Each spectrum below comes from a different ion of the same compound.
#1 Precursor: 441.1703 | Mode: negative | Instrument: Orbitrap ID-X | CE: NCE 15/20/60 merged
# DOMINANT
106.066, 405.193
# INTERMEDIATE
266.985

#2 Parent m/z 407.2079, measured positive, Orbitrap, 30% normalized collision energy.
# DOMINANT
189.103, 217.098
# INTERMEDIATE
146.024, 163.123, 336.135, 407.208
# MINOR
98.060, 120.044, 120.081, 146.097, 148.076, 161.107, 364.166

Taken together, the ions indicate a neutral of 406.2009 from 441.1703 as [M+Cl]-, 406.2006 from 407.2079 as [M+H]+.
Determine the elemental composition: C23H26N4O3
Top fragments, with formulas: from the [M+Cl]- precursor, 405.193 C23H25N4O3-; 106.066 C7H8N-
Proposed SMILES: O=C(Nc1ccc(C(=O)N2CCCC2)cc1)C(=O)N1CCN(c2ccccc2)CC1
